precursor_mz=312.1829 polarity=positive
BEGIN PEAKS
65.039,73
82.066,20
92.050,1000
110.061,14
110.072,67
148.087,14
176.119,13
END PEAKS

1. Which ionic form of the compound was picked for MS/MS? [M+H]+
2. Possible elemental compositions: C14H22FN5O2 (-0.4 ppm), C14H30FNOS2 (+1.1 ppm), C17H21N5O (+3.3 ppm), C13H26FNO6 (+3.9 ppm); 19 CHNOPSFCl formulas within 10 ppm
3. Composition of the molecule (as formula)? C17H21N5O
4. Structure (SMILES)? Cc1cccc(C(=O)N2CCC(c3nnc4n3CCC4)CC2)n1
5. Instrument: Bruker timsTOF Pro 2
6. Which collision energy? 60 eV
7. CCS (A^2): 171.9
